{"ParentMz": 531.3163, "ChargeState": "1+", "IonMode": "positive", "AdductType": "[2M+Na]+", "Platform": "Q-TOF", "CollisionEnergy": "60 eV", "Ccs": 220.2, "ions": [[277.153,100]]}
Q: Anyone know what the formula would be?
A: C13H22N2O3
Q: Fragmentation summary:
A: 277.153 C13H22N2NaO3+
Q: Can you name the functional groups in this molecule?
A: amide, lactam, methoxy
Q: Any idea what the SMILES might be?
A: C1(CC(=O)N2CCCNC(=O)C2C)(OC)CCC1
Q: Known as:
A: 4-[2-(1-methoxycyclobutyl)acetyl]-3-methyl-1,4-diazepan-2-one
